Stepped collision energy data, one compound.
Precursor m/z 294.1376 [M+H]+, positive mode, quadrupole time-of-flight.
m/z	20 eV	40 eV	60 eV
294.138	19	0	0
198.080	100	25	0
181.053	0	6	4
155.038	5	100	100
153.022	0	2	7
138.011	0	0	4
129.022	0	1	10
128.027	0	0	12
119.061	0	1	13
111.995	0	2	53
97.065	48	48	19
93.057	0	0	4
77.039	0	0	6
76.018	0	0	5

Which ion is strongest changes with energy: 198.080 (C9H13ClN3+) at the low end, 155.038 (C7H8ClN2+) at the high end.
1. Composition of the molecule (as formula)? C15H20ClN3O
2. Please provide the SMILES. C1(C)(C)CC1C(=O)N1CCN(c2ccc(Cl)cn2)CC1
3. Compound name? 1-(5-chloropyridin-2-yl)-4-(2,2-dimethylcyclopropanecarbonyl)piperazine
